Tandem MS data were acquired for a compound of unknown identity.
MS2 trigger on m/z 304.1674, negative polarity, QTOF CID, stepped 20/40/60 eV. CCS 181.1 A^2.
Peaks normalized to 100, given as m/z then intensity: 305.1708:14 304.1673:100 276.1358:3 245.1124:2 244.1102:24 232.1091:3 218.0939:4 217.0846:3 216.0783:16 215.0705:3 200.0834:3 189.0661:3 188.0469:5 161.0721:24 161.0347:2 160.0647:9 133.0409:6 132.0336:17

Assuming [M-H]-, subtracting the adduct gives 304.1674 + 1.0073 = 305.1747 Da for the neutral.
How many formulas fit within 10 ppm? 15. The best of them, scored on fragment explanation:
C16H23N3O3 +2.4 ppm, 88%
C11H24ClN7O +5.2 ppm, 63%
C10H24N7O2P +5.8 ppm, 62%
C9H20FN9O2 +7.5 ppm, 62%
C16H23N3O3 was retained as the molecular formula: +2.4 ppm, RDBE 7, best fragment agreement.
So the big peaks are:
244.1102 C13H14N3O2-, loss of C3H8O
218.0939 C11H12N3O2-, loss of C5H10O
216.0783 C11H10N3O2-, loss of C5H12O
200.0834 C11H10N3O-, loss of C5H12O2
161.0721 C9H9N2O-, loss of C7H13NO2
160.0647 C9H8N2O-, loss of C7H14NO2
133.0409 C7H5N2O-, loss of C9H17NO2
132.0336 C7H4N2O-, loss of C9H18NO2
Fragment-to-structure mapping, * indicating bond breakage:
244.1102 *CN(CC)C(=O)c1ccc2c(c1)[nH]c(=O)n2CC
161.0721 *c1ccc2c(c1)[nH]c(=O)n2CC
160.0647 *c1ccc2c(c1)[nH]c(=O)n2CC
133.0409 *c1ccc2c(c1)[nH]c(=O)n2*
Compound: N,1-diethyl-N-(2-hydroxybutyl)-2-oxo-2,3-dihydro-1H-1,3-benzodiazole-5-carboxamide. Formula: C16H23N3O3. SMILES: CCC(O)CN(CC)C(=O)c1ccc2c(c1)[nH]c(=O)n2CC.
